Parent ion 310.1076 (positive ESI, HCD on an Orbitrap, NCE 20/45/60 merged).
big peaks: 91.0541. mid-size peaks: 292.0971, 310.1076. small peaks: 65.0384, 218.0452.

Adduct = [M+H]+
Neutral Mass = 309.1001
Precursor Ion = C18H16NO4+
Fragments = 292.0971 C18H14NO3+, 91.0541 C7H7+
Neutral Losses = H2O (water) to 292.0971
Diagnostic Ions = 91.0541 = benzyl/tropylium
Formula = C18H15NO4
Rdbe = 12
Class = Phenylpropanoids and polyketides / Coumarins and derivatives
Groups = carboxylic acid, aniline nitrogen, benzene ring
Smiles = CN(Cc1ccccc1)c1ccc2cc(C(=O)O)c(=O)oc2c1
Name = 7ACC2
